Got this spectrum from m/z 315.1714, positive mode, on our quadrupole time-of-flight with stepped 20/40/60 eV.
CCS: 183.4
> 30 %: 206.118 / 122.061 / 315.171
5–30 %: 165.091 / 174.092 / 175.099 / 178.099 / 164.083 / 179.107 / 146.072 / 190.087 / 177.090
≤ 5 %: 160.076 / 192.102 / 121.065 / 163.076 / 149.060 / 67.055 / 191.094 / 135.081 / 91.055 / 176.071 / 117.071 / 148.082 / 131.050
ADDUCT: [M+H]+
FORMULA: C18H22N2O3
SMILES: COc1cc2c(cc1OC)CN(Cc1ncc(C3CC3)o1)CC2
